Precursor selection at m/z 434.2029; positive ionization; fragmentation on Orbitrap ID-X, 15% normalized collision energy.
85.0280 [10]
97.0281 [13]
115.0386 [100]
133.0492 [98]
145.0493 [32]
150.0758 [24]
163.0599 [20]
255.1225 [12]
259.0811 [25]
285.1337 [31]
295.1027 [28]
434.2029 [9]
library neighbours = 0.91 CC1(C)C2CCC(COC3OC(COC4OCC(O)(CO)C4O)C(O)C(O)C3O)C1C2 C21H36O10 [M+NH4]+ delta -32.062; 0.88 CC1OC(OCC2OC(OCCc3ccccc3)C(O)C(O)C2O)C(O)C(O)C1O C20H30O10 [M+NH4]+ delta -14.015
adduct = [M+NH4]+
candidate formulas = C16H28F3N2O5P (+0.7 ppm), C13H27ClF2N8OS (+1.3 ppm), C19H28O10 (+2.0 ppm), C11H26F2N10OS2 (-2.4 ppm), C25H30Cl2O (+4.1 ppm); 68 CHNOPSFCl formulas within 5 ppm
formula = C19H28O10
rdbe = 6
class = Organic oxygen compounds > Organooxygen compounds > Carbohydrates and carbohydrate conjugates
smiles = OCC1(O)COC(OCC2OC(OCCc3ccccc3)C(O)C(O)C2O)C1O
name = Icariside D1
